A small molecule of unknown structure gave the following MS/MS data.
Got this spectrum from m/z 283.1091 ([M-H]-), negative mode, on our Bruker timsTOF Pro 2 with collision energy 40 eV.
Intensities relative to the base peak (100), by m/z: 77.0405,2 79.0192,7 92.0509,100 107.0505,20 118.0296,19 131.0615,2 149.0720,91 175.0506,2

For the [M-H]- case the neutral comes to 283.1091 + 1.0073 = 284.1164 Da.
Filtering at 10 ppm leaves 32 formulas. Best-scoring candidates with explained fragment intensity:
C16H16N2O3 +1.0 ppm, 100%
C9H16N8OS -1.4 ppm, 100%
C13H17FN2O4 -3.0 ppm, 100%
C11H17ClN6O +4.0 ppm, 100%
C10H17N6O2P +4.6 ppm, 100%
Coverage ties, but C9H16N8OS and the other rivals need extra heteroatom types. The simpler C16H16N2O3 is right (+1.0 ppm; RDBE 10).
Identify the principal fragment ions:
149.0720 C8H9N2O-, loss of C8H6O2
118.0296 C7H4NO-, loss of C9H11NO2
107.0505 C7H7O-, loss of C9H8N2O2
92.0509 C6H6N-, loss of C10H9NO3
79.0192 C5H3O-, loss of C11H12N2O2
Assign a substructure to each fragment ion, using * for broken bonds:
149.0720 *Nc1ccc(C(=O)NC)cc1
107.0505 *c1ccoc1C1CC1
92.0509 *Nc1ccc(*)cc1
These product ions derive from CNC(=O)c1ccc(NC(=O)c2ccoc2C2CC2)cc1, molecular formula C16H16N2O3.
Positional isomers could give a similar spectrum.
